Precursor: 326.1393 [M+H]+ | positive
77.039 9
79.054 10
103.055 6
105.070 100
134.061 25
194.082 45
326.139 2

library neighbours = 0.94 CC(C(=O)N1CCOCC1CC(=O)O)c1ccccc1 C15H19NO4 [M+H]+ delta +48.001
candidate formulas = C19H19NO4 (+1.9 ppm), C20H15N5 (-2.2 ppm), C9H20FN7O3S (-3.7 ppm), C14H25F2NOS2 (-7.8 ppm); 44 CHNOPSFCl formulas within 10 ppm
formula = C19H19NO4
precursor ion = C19H20NO4+
fragments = 194.082 C10H12NO3+; 134.061 C8H8NO+; 105.070 C8H9+; 103.055 C8H7+; 79.054 C6H7+; 77.039 C6H5+
diagnostic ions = 77.039 = phenyl
groups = ester, amide, methoxy, benzene ring
smiles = COC(=O)C1CN(C(=O)Cc2ccc(C)cc2)c2ccccc2O1
instrument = Bruker timsTOF Pro 2
collision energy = stepped 20/40/60 eV
ccs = 172.3
